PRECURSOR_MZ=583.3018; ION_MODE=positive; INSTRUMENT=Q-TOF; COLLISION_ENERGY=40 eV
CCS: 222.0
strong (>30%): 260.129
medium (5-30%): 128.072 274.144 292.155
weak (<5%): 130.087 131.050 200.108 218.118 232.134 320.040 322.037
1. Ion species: [2M+H]+
2. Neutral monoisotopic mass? 291.1471
3. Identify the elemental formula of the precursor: C32H43N2O8+
4. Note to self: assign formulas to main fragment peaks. 292.155 C16H22NO4+, 260.129 C15H18NO3+, 128.072 C6H10NO2+
5. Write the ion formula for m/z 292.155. C16H22NO4+
6. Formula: C16H21NO4
7. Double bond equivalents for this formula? 7
8. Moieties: carboxylic acid, amide, methoxy, benzene ring, pyrrolidine
9. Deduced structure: COCc1cccc(CC(=O)N2CCCC2CC(=O)O)c1
